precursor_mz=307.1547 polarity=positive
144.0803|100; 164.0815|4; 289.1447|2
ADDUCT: [M+H]+
NEUTRAL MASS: 306.1481
FORMULA: C18H18N4O
FRAGMENTS: 164.0815 C8H10N3O+, 144.0803 C10H10N+
RDBE: 12
SMILES: O=C(NCCc1c[nH]c2ccccc12)c1cc(C2CC2)ncn1
INSTRUMENT: Orbitrap ID-X
COLLISION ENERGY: NCE 30
